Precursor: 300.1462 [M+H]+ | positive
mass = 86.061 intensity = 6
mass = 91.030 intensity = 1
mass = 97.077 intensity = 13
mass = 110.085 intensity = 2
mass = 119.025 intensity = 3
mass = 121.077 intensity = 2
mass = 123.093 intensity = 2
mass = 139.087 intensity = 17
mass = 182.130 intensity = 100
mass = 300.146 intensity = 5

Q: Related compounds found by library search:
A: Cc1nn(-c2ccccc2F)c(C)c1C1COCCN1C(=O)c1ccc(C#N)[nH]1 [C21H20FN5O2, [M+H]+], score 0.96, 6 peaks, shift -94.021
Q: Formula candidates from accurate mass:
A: C9H23Cl2N7 (-0.9 ppm), C15H17N5O2 (+2.3 ppm), C15H25NOS2 (+3.9 ppm), C12H23F2NO3S (+7.5 ppm); 26 CHNOPSFCl formulas within 10 ppm
Q: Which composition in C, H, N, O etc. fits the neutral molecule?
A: C15H17N5O2
Q: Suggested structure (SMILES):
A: Cc1n[nH]c(C)c1C1COCCN1C(=O)c1ccc(C#N)[nH]1
Q: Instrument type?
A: Bruker timsTOF Pro 2
Q: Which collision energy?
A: stepped 20/40/60 eV
Q: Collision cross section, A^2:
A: 177.9
